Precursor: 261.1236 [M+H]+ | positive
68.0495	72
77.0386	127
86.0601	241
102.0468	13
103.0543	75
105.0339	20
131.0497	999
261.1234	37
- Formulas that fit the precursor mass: C14H16N2O3 (+0.9 ppm), C9H17ClN6O (+4.2 ppm), C7H13FN8O2 (+6.8 ppm); 18 CHNOPSFCl formulas within 10 ppm
- What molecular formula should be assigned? C14H16N2O3
- Major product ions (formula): 131.0497 C9H7O+, 86.0601 C4H8NO+, 77.0386 C6H5+
- Unsaturation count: 8
- Functional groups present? amide, alcohol, secondary amine, benzene ring, pyrrolidine, furan
- Suggested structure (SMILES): O=C(NCc1cc2ccccc2o1)C1CC(O)CN1
- Instrument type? Bruker timsTOF Pro 2
- Collision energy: stepped 20/40/60 eV
- CCS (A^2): 166.2
